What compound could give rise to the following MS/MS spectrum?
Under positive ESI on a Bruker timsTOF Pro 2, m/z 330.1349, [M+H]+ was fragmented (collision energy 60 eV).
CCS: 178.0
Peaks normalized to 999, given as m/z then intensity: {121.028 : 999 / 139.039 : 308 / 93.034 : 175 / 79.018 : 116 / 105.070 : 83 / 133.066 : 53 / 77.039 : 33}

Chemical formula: C18H19NO5. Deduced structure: Cc1oc(CN(C)C(=O)C2COc3ccccc3C2)cc1C(=O)O.
